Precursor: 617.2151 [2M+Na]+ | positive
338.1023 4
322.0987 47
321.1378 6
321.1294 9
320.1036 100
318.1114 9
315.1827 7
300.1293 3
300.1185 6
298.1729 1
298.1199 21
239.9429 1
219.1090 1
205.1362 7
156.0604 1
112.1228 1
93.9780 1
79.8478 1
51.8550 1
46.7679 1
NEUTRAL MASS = 297.1132
FORMULA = C15H20ClNO3
SMILES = CCOC1CC(O)(CNC(=O)c2cccc(C)c2Cl)C1
INSTRUMENT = Bruker timsTOF Pro 2
COLLISION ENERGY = 20 eV
CCS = 237.0
